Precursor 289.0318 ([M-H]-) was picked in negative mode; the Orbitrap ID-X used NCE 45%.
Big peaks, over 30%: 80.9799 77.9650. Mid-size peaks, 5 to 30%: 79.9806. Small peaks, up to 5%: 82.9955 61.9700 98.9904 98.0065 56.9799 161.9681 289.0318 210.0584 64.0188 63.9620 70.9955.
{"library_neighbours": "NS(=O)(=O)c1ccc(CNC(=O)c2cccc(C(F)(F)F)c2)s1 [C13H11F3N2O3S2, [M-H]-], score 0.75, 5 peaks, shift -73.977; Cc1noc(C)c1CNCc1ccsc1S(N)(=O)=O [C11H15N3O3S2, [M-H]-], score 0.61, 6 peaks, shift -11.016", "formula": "C10H14N2O4S2", "groups": "amide, sulfonamide, thiophene", "smiles": "CC1(NC(=O)c2csc(S(N)(=O)=O)c2)CCOC1"}
